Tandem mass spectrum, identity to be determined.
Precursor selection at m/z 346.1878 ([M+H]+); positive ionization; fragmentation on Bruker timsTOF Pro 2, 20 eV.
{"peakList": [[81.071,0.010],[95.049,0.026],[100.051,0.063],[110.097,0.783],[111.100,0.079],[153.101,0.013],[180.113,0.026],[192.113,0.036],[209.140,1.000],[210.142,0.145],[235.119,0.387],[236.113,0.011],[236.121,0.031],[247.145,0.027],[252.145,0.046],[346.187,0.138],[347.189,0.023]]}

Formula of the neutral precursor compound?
C17H23N5O3
Groups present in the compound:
urea, pyrrolidine, furan
Best-matching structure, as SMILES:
Cn1c(C2C(C3CC3)CCN2C(=O)NCCc2ccco2)n[nH]c1=O
